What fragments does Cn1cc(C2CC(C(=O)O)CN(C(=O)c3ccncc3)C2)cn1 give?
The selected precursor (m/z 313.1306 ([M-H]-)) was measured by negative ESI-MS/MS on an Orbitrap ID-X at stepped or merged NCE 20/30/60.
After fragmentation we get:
41.9981 5 CNO-
121.0402 16 C6H5N2O-
134.0479 21 C7H6N2O-
166.0377 6
190.0978 6 C10H12N3O-
269.1400 100 C15H17N4O-
313.1301 53 C16H17N4O3-
